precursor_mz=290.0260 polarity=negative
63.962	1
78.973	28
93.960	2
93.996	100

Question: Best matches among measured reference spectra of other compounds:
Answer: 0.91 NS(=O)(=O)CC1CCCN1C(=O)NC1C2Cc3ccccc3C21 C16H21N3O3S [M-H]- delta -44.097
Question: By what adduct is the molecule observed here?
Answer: [M-H]-
Question: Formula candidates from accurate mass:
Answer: C11H14ClNO4S (+0.2 ppm), C10H6FN7OS (-2.0 ppm), C12H9F4NOS (-2.8 ppm); 30 CHNOPSFCl formulas within 5 ppm
Question: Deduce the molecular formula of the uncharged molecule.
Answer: C11H14ClNO4S
Question: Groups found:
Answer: carboxylic acid; sulfonamide; benzene ring; aryl chloride
Question: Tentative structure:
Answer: CS(=O)(=O)NCC(Cc1ccc(Cl)cc1)C(=O)O
Question: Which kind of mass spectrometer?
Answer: Orbitrap ID-X
Question: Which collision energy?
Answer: NCE 60
